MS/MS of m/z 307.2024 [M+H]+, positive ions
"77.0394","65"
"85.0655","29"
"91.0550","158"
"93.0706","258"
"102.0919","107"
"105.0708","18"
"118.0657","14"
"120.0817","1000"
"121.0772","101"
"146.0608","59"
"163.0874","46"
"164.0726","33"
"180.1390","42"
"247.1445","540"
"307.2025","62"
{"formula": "C17H26N2O3", "groups": "urea; benzene ring", "smiles": "CC(C)OCc1ccccc1CNC(=O)NC1(C)CCOC1", "name": "3-(3-methyloxolan-3-yl)-1-({2-[(propan-2-yloxy)methyl]phenyl}methyl)urea", "instrument": "Bruker timsTOF Pro 2", "collision_energy": "20/40/60 eV combined", "ccs": "171.8"}
